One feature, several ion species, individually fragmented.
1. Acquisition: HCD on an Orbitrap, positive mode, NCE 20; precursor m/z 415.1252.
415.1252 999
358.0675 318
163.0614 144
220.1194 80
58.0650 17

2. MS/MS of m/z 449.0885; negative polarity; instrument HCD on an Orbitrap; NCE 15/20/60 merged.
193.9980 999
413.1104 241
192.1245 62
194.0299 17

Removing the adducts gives 414.1179 from 415.1252 as [M+H]+, 414.1191 from 449.0885 as [M+Cl]-.
Q: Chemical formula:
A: C17H18ClF3N6O
Q: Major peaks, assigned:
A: from the [M+H]+ precursor, 358.0675 C14H12ClF3N5O+; 220.1194 C10H14N5O+; 163.0614 C7H7N4O+
Q: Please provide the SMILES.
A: n1cc(NC(=O)Nc2ccc(Cl)c(C(F)(F)F)c2)cnc1N1CCN(C)CC1
